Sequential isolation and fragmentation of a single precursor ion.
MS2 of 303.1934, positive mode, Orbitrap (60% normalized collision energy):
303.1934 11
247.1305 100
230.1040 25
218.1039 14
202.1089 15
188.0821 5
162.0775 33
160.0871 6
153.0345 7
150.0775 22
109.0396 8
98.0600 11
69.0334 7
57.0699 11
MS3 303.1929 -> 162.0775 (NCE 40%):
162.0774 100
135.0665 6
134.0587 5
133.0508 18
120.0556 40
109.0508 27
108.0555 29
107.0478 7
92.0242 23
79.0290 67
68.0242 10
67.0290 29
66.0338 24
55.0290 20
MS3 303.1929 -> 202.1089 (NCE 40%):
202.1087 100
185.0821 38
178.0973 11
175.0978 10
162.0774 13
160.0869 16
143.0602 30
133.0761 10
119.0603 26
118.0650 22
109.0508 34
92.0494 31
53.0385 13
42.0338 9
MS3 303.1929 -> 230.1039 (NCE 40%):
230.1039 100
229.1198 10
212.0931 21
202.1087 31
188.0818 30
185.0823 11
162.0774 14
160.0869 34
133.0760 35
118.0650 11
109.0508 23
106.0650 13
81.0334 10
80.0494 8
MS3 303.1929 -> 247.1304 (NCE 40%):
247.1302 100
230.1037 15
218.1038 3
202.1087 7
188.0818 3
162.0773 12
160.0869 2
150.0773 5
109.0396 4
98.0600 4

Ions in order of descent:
C15H23N6O+ -(C8H15NO)-> C7H8N5+
C15H23N6O+ -(C5H11NO)-> C10H12N5+
C15H23N6O+ -(C4H11N)-> C11H12N5O+
C15H23N6O+ -(C4H8)-> C11H15N6O+
Question: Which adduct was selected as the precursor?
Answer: [M+H]+
Question: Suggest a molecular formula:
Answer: C15H22N6O
Question: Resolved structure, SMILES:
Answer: Cc1cc(N2CCC(C(=O)NC(C)(C)C)C2)n2ncnc2n1
Question: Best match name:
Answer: N-tert-butyl-1-{5-methyl-[1,2,4]triazolo[1,5-a]pyrimidin-7-yl}pyrrolidine-3-carboxamide
